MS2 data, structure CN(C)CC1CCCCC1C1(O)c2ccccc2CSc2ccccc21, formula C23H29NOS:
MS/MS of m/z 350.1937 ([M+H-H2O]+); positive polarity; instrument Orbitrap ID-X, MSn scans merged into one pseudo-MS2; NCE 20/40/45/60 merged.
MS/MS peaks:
(58.0648, 63) "C3H8N+",(123.0259, 12) "C7H7S+",(124.1118, 11) "C8H14N+",(178.0776, 48) "C14H10+",(179.0853, 10) "C14H11+",(211.0574, 41) "C14H11S+",(215.0855, 17) "C17H11+",(221.0418, 32) "C15H9S+",(222.0495, 15) "C15H10S+",(223.0574, 69) "C15H11S+",(235.0531, 11),(350.1933, 100) "C23H28NS+"
